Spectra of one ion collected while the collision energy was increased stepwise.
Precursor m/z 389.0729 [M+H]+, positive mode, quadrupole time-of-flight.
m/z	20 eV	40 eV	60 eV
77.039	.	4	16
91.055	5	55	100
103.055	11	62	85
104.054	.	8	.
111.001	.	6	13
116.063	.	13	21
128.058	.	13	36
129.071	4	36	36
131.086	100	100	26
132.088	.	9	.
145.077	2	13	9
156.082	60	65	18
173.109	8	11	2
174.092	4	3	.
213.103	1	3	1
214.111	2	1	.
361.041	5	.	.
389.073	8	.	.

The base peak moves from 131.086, C10H11+, at the lowest energy to 91.055, C7H7+, at the highest.
Annotated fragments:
131.086 C10H11+; 129.071 C10H9+; 116.063 C9H8+; 103.055 C8H7+; 91.055 C7H7+; 77.039 C6H5+
Molecular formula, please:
C19H17ClN2O3S
Structure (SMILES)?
O=S(=O)(Cc1nc(C2(c3ccccc3)CCC2)no1)c1ccc(Cl)cc1
Compound:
5-[(4-chlorobenzenesulfonyl)methyl]-3-(1-phenylcyclobutyl)-1,2,4-oxadiazole
